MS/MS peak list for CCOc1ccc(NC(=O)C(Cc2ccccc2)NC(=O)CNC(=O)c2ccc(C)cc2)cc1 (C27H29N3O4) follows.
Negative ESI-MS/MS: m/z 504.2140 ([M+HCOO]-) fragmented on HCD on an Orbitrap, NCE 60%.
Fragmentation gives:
Peak m/z|I(rel) [%]|annotation
41.9980|12.1|CNO-
91.0545|3.4|C7H7-
99.0191|6.4|C3H3N2O2-
107.0368|26.8|C6H5NO-
116.0496|4.0|C8H6N-
130.0652|5.2|C9H8N-
134.0237|69.8|C7H4NO2-
134.0601|8.9|C8H8NO-
148.0756|4.2|C9H10NO-
162.0423|5.9|
173.0708|6.3|C10H9N2O-
174.0548|13.9|C10H8NO2-
191.0812|37.8|C10H11N2O2-
236.0701|3.7|C15H10NO2-
237.0778|100.0|
254.1044|6.2|
